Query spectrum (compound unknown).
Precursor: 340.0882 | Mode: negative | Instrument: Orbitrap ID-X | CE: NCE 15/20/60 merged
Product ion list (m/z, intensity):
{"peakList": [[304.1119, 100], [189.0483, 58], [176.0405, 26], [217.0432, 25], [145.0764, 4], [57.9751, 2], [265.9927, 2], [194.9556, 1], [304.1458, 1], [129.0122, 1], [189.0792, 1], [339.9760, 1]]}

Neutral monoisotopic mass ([M+Cl]-): 340.0882 - 34.9694 = 305.1188 Da
5 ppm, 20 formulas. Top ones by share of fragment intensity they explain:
C12H17F2N3O4 +0.3 ppm, 95%
C13H21FNO4P -1.4 ppm, 95%
C14H21ClFNO3 -2.0 ppm, 95%
C15H19N3O2S -3.3 ppm, 99%
C9H18F3N3O5 -3.5 ppm, 70%
Assigning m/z 57.9751 as CNS- works for C15H19N3O2S; the same peak has no subformula in C12H17F2N3O4.
Selected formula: C15H19N3O2S (error -3.3 ppm, RDBE 8).
How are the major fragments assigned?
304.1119 C15H18N3O2S-, loss of hydrogen chloride (ClH)
145.0764 C9H9N2-, loss of C6H10ClNO2S
Rough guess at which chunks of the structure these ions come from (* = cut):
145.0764 *c1nc2c(C)c(C)ccc2[nH]1
The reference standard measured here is 2-(4,5-Dimethyl-1H-benzoimidazol-2-ylsulfanyl)-1-morpholin-4-yl-ethanone, C15H19N3O2S, Cc1ccc2[nH]c(SCC(=O)N3CCOCC3)nc2c1C.
